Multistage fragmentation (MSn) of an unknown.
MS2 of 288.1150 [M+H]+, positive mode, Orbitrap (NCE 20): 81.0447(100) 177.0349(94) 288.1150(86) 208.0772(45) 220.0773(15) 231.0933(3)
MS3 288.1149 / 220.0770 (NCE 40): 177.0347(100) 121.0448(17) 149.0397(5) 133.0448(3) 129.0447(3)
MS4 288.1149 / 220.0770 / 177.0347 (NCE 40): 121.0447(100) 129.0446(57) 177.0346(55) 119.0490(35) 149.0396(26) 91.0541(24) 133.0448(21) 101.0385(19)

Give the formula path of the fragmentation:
C15H15FN3O2+, minus C3H4N2 gives C12H11FNO2+, minus C2H5N gives C10H6FO2+
Formula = C15H14FN3O2
Smiles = Cc1c(C(=O)N(C)Cc2cn[nH]c2)oc2ccc(F)cc12
Name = 5-fluoro-N,3-dimethyl-N-[(1H-pyrazol-4-yl)methyl]-1-benzofuran-2-carboxamide
